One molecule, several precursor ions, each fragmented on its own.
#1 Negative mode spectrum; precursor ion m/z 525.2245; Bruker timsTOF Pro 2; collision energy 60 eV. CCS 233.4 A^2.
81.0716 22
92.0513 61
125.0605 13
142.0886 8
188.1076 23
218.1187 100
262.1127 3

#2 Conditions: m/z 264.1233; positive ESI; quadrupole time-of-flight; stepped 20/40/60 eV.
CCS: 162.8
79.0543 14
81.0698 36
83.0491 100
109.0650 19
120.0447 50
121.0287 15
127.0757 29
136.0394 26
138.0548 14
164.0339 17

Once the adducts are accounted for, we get 263.1159 from 525.2245 as [2M-H]-, 263.1160 from 264.1233 as [M+H]+.
{"formula": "C14H17NO4", "fragments": "from the [2M-H]- precursor, 218.1187 C13H16NO2-, 188.1076 C12H14NO-, 125.0605 C7H9O2-, 92.0513 C6H6N-, 81.0716 C6H9-", "smiles": "O=C(CCC1CCOC1)Nc1cccc(C(=O)O)c1", "name": "3-[3-(oxolan-3-yl)propanamido]benzoic acid"}
